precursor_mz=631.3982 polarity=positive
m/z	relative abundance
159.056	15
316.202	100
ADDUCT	[2M+H]+
FORMULA	C18H25N3O2
FRAGMENTS	316.202 C18H26N3O2+, 159.056 C9H7N2O+
RDBE	8
SMILES	CC(C)CC1CCOCCN1C(=O)c1ccc2c(c1)ncn2C
INSTRUMENT	Bruker timsTOF Pro 2
COLLISION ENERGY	20/40/60 eV combined
CCS	254.9
